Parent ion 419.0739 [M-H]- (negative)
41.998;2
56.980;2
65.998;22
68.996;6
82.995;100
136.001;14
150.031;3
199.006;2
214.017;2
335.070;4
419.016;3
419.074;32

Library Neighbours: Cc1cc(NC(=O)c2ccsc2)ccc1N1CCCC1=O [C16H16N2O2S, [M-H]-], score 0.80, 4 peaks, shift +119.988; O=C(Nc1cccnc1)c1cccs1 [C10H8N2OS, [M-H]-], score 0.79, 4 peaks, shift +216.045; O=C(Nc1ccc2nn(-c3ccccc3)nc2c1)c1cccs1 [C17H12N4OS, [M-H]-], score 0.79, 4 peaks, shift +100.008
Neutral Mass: 420.0814
Formula: C19H20N2O5S2
Smiles: O=C(NC1CC2CC1CN2S(=O)(=O)c1ccc2c(c1)OCCO2)c1cccs1
Instrument: Orbitrap ID-X, MSn scans merged into one pseudo-MS2
Collision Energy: merged NCE 20/40/45/60
